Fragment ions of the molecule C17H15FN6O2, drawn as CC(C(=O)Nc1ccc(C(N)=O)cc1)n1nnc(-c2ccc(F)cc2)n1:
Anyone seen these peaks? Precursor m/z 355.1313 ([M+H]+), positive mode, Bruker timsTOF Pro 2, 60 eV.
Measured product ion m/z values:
(75.0228 m/z, 9)
(77.0388 m/z, 32)
(90.0338 m/z, 81)
(91.0540 m/z, 8)
(92.0497 m/z, 28)
(95.0295 m/z, 41)
(103.0181 m/z, 15)
(103.0547 m/z, 13)
(107.0609 m/z, 14)
(117.0573 m/z, 41)
(118.0288 m/z, 33)
(118.0658 m/z, 11)
(119.0364 m/z, 45)
(120.0438 m/z, 34)
(120.0812 m/z, 34)
(122.0404 m/z, 91)
(130.0653 m/z, 10)
(136.0637 m/z, 24)
(146.0243 m/z, 100)
(163.0873 m/z, 15)
Ion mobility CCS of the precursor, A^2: 182.0
